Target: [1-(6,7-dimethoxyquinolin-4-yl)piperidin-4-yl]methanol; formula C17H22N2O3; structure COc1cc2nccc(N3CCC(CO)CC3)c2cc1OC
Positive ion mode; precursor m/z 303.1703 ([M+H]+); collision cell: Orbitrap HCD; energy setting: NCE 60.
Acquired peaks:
| Product m/z | intensity |
| :-: | :-: |
| 114.091 | 12 |
| 175.063 | 30 |
| 189.066 | 12 |
| 190.049 | 8 |
| 201.065 | 6 |
| 215.081 | 15 |
| 217.097 | 8 |
| 229.097 | 11 |
| 257.128 | 13 |
| 258.136 | 8 |
| 259.144 | 24 |
| 287.139 | 100 |
| 288.147 | 10 |
| 303.170 | 39 |
